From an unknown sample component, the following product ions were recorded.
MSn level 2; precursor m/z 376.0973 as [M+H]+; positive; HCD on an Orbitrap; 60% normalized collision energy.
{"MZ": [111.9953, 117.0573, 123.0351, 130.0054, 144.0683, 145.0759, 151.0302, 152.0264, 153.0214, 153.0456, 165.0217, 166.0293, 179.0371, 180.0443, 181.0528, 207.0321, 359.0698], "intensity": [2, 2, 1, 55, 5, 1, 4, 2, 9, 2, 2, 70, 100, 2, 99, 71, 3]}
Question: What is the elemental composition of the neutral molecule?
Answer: C17H15ClFN5O2
Question: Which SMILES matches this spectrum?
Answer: CCc1nc2ccc(Cl)cn2c1C(=O)Nc1ccc(F)c(NC(N)=O)c1
